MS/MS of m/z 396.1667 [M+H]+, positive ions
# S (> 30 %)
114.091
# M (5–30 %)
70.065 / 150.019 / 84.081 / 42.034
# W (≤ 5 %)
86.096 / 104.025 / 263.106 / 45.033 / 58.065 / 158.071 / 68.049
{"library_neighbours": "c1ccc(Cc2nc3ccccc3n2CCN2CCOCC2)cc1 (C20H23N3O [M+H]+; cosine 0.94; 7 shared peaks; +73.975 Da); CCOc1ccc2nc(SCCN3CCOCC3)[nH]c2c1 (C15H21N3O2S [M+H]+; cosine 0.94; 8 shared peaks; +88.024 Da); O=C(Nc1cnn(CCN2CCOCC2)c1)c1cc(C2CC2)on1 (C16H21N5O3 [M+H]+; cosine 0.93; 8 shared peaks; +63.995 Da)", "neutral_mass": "395.1594", "formula": "C20H21N5O4", "class": "Benzimidazoles", "smiles": "O=C(Nc1nc2ccccc2n1CCN1CCOCC1)c1cccc([N+](=O)[O-])c1", "name": "IRAK-1-4 Inhibitor I", "instrument": "Orbitrap ID-X", "collision_energy": "NCE 60"}
